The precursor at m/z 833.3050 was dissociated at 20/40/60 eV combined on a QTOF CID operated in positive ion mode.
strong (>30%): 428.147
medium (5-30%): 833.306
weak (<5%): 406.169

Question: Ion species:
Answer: [2M+Na]+
Question: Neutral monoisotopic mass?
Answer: 405.1576
Question: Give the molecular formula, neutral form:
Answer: C24H23NO5
